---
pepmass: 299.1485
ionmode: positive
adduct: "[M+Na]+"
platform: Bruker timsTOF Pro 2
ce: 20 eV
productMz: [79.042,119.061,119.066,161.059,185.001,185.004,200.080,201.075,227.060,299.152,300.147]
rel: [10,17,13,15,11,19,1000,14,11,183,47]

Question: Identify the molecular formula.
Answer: C14H20N4O2
Question: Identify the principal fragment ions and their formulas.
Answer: 200.080 C9H11N3NaO+
Question: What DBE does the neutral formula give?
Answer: 7
Question: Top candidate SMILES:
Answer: CC(C)(C)NC(=O)Nc1ncccc1OCCCC#N
